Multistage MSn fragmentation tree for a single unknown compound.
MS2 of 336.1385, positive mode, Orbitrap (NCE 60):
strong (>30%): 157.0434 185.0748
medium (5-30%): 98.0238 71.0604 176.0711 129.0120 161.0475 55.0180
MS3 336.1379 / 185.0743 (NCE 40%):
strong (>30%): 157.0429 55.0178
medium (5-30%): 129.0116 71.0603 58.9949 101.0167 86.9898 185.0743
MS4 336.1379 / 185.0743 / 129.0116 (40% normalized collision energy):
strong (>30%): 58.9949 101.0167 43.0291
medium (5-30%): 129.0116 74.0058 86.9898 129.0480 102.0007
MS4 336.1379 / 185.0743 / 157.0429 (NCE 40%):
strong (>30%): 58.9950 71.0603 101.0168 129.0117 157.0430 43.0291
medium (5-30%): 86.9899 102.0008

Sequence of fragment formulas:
C16H22N3O3S+, minus C8H9NO2 gives C8H13N2OS+, minus C4H8 gives C4H5N2OS+
C16H22N3O3S+, minus C8H9NO2 gives C8H13N2OS+, minus C2H4 gives C6H9N2OS+
Which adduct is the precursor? [M+H]+. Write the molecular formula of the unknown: C16H21N3O3S. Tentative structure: CCN=C1SC(C(=O)Nc2ccccc2OC)CC(=O)N1CC.
